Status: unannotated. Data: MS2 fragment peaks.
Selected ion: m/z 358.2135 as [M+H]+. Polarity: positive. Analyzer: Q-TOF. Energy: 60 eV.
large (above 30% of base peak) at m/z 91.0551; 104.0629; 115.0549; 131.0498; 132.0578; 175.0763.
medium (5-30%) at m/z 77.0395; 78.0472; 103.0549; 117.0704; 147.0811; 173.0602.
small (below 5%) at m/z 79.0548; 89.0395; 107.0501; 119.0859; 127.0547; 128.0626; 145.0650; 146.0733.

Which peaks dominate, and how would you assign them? 175.0763 C11H11O2+; 132.0578 C7H6N3+; 131.0498 C9H7O+; 117.0704 C9H9+; 115.0549 C9H7+; 104.0629 C8H8+; 103.0549 C8H7+; 91.0551 C7H7+. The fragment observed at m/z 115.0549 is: C9H7+. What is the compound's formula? C20H27N3O3. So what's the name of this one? (3aR,7aS)-5-(3-cyclopropyl-4-methoxybenzoyl)-1-(propan-2-yl)-octahydro-1H-imidazo[4,5-c]pyridin-2-one. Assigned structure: COc1ccc(C(=O)N2CCC3C(C2)NC(=O)N3C(C)C)cc1C1CC1.
